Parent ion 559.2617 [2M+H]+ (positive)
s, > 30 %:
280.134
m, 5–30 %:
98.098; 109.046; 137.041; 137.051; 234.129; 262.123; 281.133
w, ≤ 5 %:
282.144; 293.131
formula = C15H18FNO3
fragments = 280.134 C15H19FNO3+; 234.129 C14H17FNO+; 98.098 C6H12N+
smiles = Cc1cc(F)cc(C(=O)N2CCCC(C)C2C(=O)O)c1
instrument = Bruker timsTOF Pro 2
collision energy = stepped 20/40/60 eV
ccs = 228.3
